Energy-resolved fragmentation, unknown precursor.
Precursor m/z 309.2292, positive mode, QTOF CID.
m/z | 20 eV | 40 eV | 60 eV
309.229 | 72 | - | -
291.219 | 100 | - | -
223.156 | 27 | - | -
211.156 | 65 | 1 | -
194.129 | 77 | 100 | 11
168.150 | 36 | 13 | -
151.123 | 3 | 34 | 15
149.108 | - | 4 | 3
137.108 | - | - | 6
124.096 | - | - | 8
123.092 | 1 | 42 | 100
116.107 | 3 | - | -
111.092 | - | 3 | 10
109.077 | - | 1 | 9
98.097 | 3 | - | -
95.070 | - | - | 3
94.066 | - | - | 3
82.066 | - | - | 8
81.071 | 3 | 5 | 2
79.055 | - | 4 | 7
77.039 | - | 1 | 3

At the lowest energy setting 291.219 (C16H27N4O+) is the base peak; at the highest, 123.092 (C7H11N2+) is.
{"adduct": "[M+H]+", "formula": "C16H28N4O2", "smiles": "Cc1nn(C)c(C)c1CCCNC(=O)NCCC1(O)CCC1", "name": "3-[2-(1-hydroxycyclobutyl)ethyl]-1-[3-(1,3,5-trimethyl-1H-pyrazol-4-yl)propyl]urea"}
